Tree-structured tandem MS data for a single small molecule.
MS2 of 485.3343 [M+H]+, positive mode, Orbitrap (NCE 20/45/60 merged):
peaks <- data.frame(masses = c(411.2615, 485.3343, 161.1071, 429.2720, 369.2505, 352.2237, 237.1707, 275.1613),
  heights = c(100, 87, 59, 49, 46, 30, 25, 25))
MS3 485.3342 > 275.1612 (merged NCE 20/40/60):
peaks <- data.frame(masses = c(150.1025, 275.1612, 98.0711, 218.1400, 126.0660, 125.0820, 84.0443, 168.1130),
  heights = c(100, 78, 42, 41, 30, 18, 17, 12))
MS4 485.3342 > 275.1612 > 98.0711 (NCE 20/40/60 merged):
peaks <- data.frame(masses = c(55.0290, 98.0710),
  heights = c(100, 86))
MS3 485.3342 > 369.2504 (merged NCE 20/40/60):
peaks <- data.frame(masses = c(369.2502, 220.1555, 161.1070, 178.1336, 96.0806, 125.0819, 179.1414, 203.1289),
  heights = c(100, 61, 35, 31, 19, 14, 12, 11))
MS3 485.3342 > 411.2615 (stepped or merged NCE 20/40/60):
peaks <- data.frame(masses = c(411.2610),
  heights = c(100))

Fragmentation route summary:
C25H41N8O2+ -(C12H22N2O)-> C13H19N6O+
C25H41N8O2+ -(C6H12O2)-> C19H29N8+
C25H41N8O2+ -(C4H10O)-> C21H31N8O+
FORMULA	C25H40N8O2
SMILES	CC(=O)NC1CC(NC(C)(C)C)CCC1N1CCC(Nc2ncnc3cc(C(C)(C)C)nn23)C1=O
